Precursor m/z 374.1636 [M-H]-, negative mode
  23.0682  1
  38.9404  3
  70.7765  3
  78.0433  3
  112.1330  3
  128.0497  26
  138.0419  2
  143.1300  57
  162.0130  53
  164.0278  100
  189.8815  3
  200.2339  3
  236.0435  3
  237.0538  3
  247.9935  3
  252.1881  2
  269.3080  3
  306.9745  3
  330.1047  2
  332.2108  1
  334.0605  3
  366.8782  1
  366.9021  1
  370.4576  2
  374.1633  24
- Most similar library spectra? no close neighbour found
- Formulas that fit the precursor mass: C20H26ClN3O2 (-1.3 ppm), C16H27FN3O4P (-3.9 ppm), C15H28F3NO4S (+4.7 ppm); 71 CHNOPSFCl formulas within 10 ppm
- What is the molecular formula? C20H26ClN3O2
- Major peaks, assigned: 164.0278 C9H7ClN-; 143.1300 C8H17NO-; 128.0497 C9H6N-
- Proposed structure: O=C(Cc1c[nH]c2cc(Cl)ccc12)NC1CCN(CC2CCOC2)CC1
- Which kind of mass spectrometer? Bruker timsTOF Pro 2
- Collision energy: 60 eV
- CCS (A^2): 198.6
